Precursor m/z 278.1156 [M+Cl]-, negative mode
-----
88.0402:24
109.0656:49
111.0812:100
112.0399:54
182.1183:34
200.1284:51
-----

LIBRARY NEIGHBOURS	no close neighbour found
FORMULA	C12H21NO4
PRECURSOR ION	C12H21ClNO4-
CLASS	Fatty acids and conjugates
GROUPS	carboxylic acid, amide, ketone
SMILES	CC(=O)NC(C)C(=O)CCCCC(C)C(=O)O
INSTRUMENT	Orbitrap ID-X
COLLISION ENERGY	NCE 60%
